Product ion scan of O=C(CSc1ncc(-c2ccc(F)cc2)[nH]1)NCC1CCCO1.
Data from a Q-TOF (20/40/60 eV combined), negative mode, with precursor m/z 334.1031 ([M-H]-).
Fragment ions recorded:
[159.0360, 3.6]
[165.0048, 4.8]
[191.0093, 4.3]
[192.0163, 69.7]
[205.0243, 12.0]
[207.0401, 4.6]
[233.0191, 20.1]
[334.1043, 100.0]
